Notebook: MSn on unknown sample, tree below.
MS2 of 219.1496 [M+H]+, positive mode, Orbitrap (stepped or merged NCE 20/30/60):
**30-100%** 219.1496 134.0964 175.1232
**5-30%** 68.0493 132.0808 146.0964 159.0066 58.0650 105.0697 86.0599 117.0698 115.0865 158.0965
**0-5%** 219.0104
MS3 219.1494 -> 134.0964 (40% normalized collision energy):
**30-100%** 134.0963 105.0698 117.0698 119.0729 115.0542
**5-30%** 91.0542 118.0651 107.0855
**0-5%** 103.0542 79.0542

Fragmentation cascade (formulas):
C13H19N2O+ -(C4H7NO)-> C9H12N+
- Top-ranked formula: C13H18N2O
- Putative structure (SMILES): c12ccccc1CN(C1CNCC1O)CC2
